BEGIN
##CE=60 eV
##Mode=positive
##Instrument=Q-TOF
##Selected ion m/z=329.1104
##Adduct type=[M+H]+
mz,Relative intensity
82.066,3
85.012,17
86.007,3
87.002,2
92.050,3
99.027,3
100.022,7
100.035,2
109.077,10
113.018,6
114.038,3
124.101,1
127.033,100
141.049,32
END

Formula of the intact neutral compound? C13H20N4O2S2. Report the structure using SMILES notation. CCc1nc(NS(=O)(=O)c2cn(CC(C)C)cn2)sc1C.
